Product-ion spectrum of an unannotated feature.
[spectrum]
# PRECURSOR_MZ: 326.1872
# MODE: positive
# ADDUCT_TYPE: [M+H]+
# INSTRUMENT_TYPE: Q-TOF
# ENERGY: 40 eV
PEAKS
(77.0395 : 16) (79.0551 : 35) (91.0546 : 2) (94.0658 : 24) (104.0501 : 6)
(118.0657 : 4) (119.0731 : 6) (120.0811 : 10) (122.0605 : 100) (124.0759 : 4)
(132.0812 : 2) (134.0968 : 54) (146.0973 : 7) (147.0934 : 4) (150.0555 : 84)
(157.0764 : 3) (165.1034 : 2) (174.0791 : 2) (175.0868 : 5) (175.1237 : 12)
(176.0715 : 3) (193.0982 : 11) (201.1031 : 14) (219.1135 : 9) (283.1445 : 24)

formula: C19H23N3O2
name: 6-ethyl-4-[4-(3-methylphenyl)piperazine-1-carbonyl]-1,2-dihydropyridin-2-one
smiles: CCc1cc(C(=O)N2CCN(c3cccc(C)c3)CC2)cc(=O)[nH]1
